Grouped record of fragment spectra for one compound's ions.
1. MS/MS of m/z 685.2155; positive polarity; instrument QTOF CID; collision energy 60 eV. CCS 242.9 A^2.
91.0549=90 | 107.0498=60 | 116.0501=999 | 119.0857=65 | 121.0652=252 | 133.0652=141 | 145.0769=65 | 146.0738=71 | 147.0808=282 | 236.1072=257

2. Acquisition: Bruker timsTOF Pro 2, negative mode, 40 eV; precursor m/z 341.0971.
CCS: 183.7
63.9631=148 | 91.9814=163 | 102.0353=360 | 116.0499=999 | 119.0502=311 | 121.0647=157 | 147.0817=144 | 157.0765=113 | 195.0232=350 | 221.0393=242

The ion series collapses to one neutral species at 342.1041 from 685.2155 as [2M+H]+, 342.1044 from 341.0971 as [M-H]-.
{"formula": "C18H18N2O3S", "fragments": "from the [2M+H]+ precursor, 147.0808 C10H11O+; 133.0652 C9H9O+; 121.0652 C8H9O+; 116.0501 C8H6N+; 91.0549 C7H7+", "smiles": "CC1c2ccccc2OC1CNS(=O)(=O)Cc1cccc(C#N)c1"}
